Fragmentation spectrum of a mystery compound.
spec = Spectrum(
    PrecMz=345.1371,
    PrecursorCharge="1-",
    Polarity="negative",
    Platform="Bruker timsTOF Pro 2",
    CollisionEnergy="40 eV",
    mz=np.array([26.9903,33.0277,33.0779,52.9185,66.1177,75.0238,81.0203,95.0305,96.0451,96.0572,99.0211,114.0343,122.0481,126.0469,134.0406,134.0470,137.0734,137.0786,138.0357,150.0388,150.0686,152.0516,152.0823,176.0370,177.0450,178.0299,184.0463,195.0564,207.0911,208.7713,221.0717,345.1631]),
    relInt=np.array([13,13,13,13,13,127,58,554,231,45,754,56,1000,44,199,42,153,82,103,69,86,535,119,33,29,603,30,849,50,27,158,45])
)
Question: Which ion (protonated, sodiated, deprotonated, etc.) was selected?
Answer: [M-H]-
Question: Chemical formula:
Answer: C17H19FN4O3
Question: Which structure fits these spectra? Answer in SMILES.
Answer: Cc1noc(C2CCCN(C(=O)CNC(=O)c3cccc(F)c3)C2)n1
